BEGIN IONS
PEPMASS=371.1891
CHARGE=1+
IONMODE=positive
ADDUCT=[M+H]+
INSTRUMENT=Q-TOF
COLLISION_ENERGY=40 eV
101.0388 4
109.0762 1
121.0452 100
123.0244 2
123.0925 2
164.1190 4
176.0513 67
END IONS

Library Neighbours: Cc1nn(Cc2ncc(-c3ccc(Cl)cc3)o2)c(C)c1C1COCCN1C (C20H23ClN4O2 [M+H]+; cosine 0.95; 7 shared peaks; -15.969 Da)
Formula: C20H23FN4O2
Fragments: 176.0513 C10H7FNO+
Smiles: N1(C)CCOCC1c1c(C)nn(Cc2ncc(-c3ccc(F)cc3)o2)c1C
